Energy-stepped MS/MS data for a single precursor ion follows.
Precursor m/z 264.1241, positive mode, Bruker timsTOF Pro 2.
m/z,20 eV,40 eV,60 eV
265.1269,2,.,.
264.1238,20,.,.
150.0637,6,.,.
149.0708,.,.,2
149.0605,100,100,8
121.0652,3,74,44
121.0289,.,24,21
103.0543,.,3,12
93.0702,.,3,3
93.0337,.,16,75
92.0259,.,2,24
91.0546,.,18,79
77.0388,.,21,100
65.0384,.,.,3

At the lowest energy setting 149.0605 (C9H9O2+) is the base peak; at the highest, 77.0388 (C6H5+) is.
1. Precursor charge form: [M+H]+
2. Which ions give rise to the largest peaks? 149.0605 C9H9O2+; 121.0652 C8H9O+; 121.0289 C7H5O2+; 103.0543 C8H7+; 93.0337 C6H5O+; 92.0259 C6H4O+; 91.0546 C7H7+; 77.0388 C6H5+
3. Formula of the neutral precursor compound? C14H17NO4
4. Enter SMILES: N1(C(=O)c2cccc(OCC)c2)CCC(C(=O)O)C1
